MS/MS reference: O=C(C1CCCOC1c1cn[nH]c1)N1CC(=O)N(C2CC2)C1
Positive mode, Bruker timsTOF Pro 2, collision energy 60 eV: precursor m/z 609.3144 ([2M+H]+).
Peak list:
ms2 = [(135.093,100.0,"C8H11N2+"),(179.082,52.5,"C9H11N2O2+"),(81.045,23.4,"C4H5N2+"),(107.061,20.8,"C6H7N2+"),(305.161,18.5,"C15H21N4O3+"),(151.087,14.1,"C8H11N2O+"),(127.088,13.9,"C6H11N2O+"),(208.108,12.6,"C10H14N3O2+"),(133.076,10.8,"C8H9N2+"),(125.072,10.7,"C6H9N2O+"),(108.081,8.9,"C7H10N+"),(111.045,8.0,"C6H7O2+"),(220.108,7.8,"C11H14N3O2+"),(236.104,7.5,"C11H14N3O3+"),(190.098,7.3,"C10H12N3O+"),(191.083,7.2,"C10H11N2O2+"),(168.066,6.5,"C8H10NO3+"),(151.051,5.6,"C7H7N2O2+"),(120.069,5.3,"C7H8N2+")]
Ion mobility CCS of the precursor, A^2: 241.1
